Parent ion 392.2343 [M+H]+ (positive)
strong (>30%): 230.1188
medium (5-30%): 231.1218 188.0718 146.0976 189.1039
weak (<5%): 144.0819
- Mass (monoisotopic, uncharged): 391.2260
- Based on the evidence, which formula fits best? C24H29N3O2
- Parent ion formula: C24H30N3O2+
- Groups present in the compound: amide, methoxy, benzene ring, pyridine, indole, piperidine
- Suggested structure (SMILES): CCCn1c(C)c(C(=O)N2CCC(c3ccncc3)CC2)c2cc(OC)ccc21
- Instrument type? Bruker timsTOF Pro 2
- CE: 40 eV
- Collision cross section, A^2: 190.8
